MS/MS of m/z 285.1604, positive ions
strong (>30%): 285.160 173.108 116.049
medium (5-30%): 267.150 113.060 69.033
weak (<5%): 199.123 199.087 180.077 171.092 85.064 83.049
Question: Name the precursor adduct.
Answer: [M+H]+
Question: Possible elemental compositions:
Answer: C12H23F3N2S (-1.0 ppm), C17H20N2O2 (+2.3 ppm), C16H25ClO2 (-4.2 ppm); 23 CHNOPSFCl formulas within 10 ppm
Question: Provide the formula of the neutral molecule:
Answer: C17H20N2O2
Question: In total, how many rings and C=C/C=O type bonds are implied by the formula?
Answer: 9
Question: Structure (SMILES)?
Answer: CC1OCCC1C(=O)N(Cc1ccc(C#N)cc1)C1CC1
Question: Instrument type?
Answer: Bruker timsTOF Pro 2
Question: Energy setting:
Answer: 20 eV
Question: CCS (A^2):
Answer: 169.7
